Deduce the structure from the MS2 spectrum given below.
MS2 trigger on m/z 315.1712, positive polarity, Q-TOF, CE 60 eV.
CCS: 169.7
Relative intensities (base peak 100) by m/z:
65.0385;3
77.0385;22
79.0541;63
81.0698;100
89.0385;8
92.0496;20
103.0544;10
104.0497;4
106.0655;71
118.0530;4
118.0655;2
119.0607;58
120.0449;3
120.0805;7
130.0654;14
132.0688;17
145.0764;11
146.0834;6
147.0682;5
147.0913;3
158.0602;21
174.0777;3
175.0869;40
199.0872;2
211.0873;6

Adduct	[M+H]+
Neutral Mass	314.1630
Precursor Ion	C18H23N2O3+
Fragments	175.0869 C10H11N2O+; 158.0602 C10H8NO+; 132.0688 C8H8N2+; 106.0655 C7H8N+; 92.0496 C6H6N+; 81.0698 C6H9+; 79.0541 C6H7+; 77.0385 C6H5+
Diagnostic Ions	77.0385 = phenyl
Formula	C18H22N2O3
Rdbe	9
Groups	ester, methoxy, aniline nitrogen, benzene ring
Smiles	c1cc(NC2CCC(C(=O)OC)CC2)cc(-c2nc(C)co2)c1
